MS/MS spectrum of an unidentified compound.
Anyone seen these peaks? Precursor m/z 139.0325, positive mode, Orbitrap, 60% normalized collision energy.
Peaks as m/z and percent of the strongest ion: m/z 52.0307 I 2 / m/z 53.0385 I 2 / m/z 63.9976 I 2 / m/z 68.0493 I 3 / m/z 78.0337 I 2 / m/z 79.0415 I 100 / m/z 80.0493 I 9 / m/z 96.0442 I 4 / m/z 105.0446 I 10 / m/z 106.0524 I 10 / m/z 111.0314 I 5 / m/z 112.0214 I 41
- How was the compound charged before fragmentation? [M+H]+
- What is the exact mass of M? 138.0252
- Which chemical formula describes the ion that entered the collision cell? C6H7N2S+
- What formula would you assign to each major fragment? 80.0493 C5H6N+, 79.0415 C5H5N+
- Suggest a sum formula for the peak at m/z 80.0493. C5H6N+
- To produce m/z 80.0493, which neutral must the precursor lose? CHNS
- Composition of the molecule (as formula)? C6H6N2S
- Compute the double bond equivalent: 5
- Class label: Pyridines and derivatives
- Structural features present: pyridine
- Structure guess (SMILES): NC(=S)c1ccncc1
- Common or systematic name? Thioisonicotinamide
